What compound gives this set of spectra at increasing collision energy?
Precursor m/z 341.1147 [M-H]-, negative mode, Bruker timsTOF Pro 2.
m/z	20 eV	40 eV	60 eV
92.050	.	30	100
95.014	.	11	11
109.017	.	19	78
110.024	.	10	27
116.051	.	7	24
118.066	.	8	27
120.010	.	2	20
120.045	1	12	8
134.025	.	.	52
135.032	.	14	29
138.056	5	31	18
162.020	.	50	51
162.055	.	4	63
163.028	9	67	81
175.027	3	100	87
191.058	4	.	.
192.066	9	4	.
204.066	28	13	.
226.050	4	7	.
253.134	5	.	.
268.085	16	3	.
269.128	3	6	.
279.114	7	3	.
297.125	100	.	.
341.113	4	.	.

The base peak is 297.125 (C17H17N2O3-) when the collision energy is low and 92.050 (C6H6N-) when it is high.
fragments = 297.125 C17H17N2O3-; 268.085 C15H12N2O3-; 204.066 C11H10NO3-; 175.027 C9H5NO3-; 163.028 C8H5NO3-; 162.055 C9H8NO2-; 162.020 C8H4NO3-; 138.056 C7H8NO2-
formula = C18H18N2O5
smiles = CCN(C(=O)c1ccc(C(=O)O)o1)C1CCN(c2ccccc2)C1=O
name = 5-[ethyl(2-oxo-1-phenylpyrrolidin-3-yl)carbamoyl]furan-2-carboxylic acid
